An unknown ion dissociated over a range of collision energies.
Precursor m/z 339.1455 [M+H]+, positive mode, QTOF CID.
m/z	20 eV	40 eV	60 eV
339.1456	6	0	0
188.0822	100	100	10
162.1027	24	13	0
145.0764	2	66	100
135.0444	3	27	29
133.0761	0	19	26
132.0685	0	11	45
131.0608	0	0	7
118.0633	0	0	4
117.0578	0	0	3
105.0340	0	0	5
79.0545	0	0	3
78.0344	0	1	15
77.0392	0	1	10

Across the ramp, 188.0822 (C10H10N3O+) is the base peak at the low end and 145.0764 (C9H9N2+) at the high end.
Question: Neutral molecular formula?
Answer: C18H18N4O3
Question: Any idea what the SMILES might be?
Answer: O=C(NCCc1cn2ccccc2n1)NCc1ccc2c(c1)OCO2
